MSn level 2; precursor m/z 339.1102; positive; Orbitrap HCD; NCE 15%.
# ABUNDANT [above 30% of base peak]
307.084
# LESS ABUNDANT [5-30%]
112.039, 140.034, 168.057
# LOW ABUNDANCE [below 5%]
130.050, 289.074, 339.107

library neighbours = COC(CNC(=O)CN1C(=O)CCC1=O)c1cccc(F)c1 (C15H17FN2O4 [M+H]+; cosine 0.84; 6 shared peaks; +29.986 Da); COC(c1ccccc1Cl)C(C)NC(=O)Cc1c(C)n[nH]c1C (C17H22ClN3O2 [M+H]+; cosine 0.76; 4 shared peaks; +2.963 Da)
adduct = [M+H]+
neutral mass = 338.1033
formula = C16H19ClN2O4
groups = amide; imide; methoxy; benzene ring; aryl chloride
smiles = COC(C)(CNC(=O)CN1C(=O)CCC1=O)c1cccc(Cl)c1
